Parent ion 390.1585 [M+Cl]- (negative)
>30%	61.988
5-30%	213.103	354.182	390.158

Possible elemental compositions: C15H26ClN7O (+1.0 ppm), C20H25N3O3 (-1.4 ppm), C14H31Cl2N5O (-4.1 ppm); 21 CHNOPSFCl formulas within 5 ppm. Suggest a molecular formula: C20H25N3O3. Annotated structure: Cc1cccc(Oc2ccc(NC(=O)NC3(C)CCOCC3)cn2)c1C. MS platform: Orbitrap ID-X. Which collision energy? NCE 20.
